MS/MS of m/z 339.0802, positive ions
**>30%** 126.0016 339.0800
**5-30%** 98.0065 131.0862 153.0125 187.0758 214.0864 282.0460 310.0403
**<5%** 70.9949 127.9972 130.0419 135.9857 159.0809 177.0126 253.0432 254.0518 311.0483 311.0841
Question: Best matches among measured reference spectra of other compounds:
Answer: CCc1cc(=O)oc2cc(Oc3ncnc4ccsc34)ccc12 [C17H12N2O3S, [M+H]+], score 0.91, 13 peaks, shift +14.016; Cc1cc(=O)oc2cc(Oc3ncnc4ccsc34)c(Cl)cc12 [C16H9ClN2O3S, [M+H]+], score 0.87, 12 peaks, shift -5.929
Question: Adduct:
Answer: [M+H]+
Question: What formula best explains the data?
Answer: C18H14N2O3S
Question: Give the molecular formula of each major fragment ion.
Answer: 282.0460 C15H10N2O2S+, 153.0125 C6H5N2OS+, 131.0862 C10H11+
Question: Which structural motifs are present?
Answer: benzene ring; thiophene; pyrimidine
Question: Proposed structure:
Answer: CCCc1cc(=O)oc2cc(Oc3ncnc4ccsc34)ccc12
Question: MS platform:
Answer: Bruker timsTOF Pro 2
Question: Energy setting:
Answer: 40 eV
Question: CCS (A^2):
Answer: 188.3
